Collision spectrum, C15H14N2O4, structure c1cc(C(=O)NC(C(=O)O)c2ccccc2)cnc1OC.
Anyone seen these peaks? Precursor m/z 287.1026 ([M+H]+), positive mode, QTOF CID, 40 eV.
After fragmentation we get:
(78.034,8)[C5H4N+]  (91.055,6)[C7H7+]  (106.029,10)[C6H4NO+]  (106.066,6)[C7H8N+]  (108.045,18)[C6H6NO+]  (109.052,14)[C6H7NO+]  (121.040,5)[C6H5N2O+]  (122.024,12)[C6H4NO2+]  (136.040,13)[C7H6NO2+]  (138.055,19)[C7H8NO2+]  (153.066,49)[C7H9N2O2+]  (163.051,100)[C8H7N2O2+]  (166.066,5)  (181.053,16)  (181.076,6)[C12H9N2+]  (196.076,10)[C13H10NO+]  (198.080,10)[C12H10N2O+]  (209.060,8)  (226.075,20)[C13H10N2O2+]  (241.098,31)[C14H13N2O2+]
